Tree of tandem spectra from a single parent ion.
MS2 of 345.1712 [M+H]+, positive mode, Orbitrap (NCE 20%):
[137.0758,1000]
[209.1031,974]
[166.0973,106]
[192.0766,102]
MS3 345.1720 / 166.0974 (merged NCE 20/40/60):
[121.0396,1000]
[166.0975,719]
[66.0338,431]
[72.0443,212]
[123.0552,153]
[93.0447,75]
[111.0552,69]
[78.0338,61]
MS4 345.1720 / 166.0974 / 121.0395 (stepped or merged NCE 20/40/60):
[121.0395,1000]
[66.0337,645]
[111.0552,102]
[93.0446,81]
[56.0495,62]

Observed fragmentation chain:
C18H22FN4O2+, minus C10H10FNO gives C8H12N3O+, minus C2H7N gives C6H5N2O+
FORMULA	C18H21FN4O2
SMILES	Fc1ccc(C(C)NC(=O)Nc2ccc(C(=O)N(C)C)cn2)c(C)c1
NAME	6-({[(1R)-1-(4-fluoro-2-methylphenyl)ethyl]carbamoyl}amino)-N,N-dimethylpyridine-3-carboxamide
